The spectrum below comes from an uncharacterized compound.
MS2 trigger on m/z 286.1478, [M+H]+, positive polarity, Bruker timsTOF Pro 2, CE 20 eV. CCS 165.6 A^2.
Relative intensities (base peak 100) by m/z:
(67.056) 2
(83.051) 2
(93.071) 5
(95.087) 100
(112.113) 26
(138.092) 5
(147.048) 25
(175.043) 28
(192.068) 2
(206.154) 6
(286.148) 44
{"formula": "C14H23NO3S", "smiles": "CS(=O)(=O)CC1(CC(=O)NC(C2CC2)C2CC2)CC1"}
